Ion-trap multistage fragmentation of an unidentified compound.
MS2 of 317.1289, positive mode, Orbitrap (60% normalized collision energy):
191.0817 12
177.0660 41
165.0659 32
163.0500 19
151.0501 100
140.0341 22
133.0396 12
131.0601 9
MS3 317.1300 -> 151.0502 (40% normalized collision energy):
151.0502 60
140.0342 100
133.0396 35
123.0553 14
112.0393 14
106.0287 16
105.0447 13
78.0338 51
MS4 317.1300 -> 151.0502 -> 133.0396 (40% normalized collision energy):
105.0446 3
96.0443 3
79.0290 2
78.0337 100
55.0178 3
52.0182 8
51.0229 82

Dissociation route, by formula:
C17H18FN2O3+ -(C10H11FO)-> C7H7N2O2+ -(H2O)-> C7H5N2O+
Q: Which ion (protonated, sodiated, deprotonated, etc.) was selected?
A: [M+H]+
Q: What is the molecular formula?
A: C17H17FN2O3
Q: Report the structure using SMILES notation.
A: O=C(O)c1ccc(N2CCC(Oc3ccc(F)cc3)CC2)nc1
